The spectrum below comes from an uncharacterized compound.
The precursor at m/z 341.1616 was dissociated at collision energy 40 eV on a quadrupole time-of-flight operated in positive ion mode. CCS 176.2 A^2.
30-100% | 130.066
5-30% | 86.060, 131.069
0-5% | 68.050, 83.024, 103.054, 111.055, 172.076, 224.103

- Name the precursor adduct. [M+H]+
- Determine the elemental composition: C18H20N4O3
- Give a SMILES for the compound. Cc1noc(C2CC(O)CN2C(=O)CCn2ccc3ccccc32)n1
